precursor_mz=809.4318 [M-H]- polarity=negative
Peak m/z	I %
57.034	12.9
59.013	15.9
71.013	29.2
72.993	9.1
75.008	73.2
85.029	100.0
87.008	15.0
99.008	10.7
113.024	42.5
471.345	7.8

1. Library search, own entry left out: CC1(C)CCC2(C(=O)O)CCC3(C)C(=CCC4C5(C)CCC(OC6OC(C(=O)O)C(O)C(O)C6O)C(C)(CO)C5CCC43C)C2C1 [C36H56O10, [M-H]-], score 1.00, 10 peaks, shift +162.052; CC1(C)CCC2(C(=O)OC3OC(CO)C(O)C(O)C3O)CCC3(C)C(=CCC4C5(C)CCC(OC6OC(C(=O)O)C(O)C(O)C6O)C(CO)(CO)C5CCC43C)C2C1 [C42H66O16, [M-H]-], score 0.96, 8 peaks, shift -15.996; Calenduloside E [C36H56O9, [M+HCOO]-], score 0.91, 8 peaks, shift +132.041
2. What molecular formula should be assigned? C42H66O15
3. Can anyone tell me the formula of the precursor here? C42H65O15-
4. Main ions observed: 113.024 C5H5O3-; 99.008 C4H3O3-; 87.008 C3H3O3-; 85.029 C4H5O2-; 75.008 C2H3O3-; 71.013 C3H3O2-; 59.013 C2H3O2-; 57.034 C3H5O-
5. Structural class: Lipids and lipid-like molecules > Prenol lipids > Terpene glycosides
6. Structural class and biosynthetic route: Terpenoids; Triterpenoids; Oleanane triterpenoids
7. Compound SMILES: CC1(C)CCC2(C(=O)OC3OC(CO)C(O)C(O)C3O)CCC3(C)C(=CCC4C5(C)CCC(OC6OC(C(=O)O)C(O)C(O)C6O)C(C)(CO)C5CCC43C)C2C1
8. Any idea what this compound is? Ilexoside xlviii
9. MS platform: Orbitrap ID-X
10. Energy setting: NCE 60
